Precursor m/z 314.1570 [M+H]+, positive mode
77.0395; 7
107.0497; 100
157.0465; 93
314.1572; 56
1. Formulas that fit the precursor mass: C19H23NOS (-1.0 ppm), C11H27N3O3S2 (+1.1 ppm), C16H21F2NO3 (+2.5 ppm), C14H23F4NS (+3.2 ppm), C15H23NO6 (-9.0 ppm); 28 CHNOPSFCl formulas within 10 ppm
2. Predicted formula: C16H21F2NO3
3. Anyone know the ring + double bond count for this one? 6
4. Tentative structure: FC(F)Oc1ccc(CN2CCOC3(CCOCC3)C2)cc1
5. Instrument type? Bruker timsTOF Pro 2
6. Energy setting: stepped 20/40/60 eV
7. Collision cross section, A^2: 173.0
